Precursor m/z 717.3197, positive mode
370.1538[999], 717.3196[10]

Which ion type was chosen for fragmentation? [2M+Na]+. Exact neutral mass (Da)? 347.1645. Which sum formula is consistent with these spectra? C18H22FN3O3. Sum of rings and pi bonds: 9. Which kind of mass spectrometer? Bruker timsTOF Pro 2. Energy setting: 20 eV. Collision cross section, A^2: 257.8.
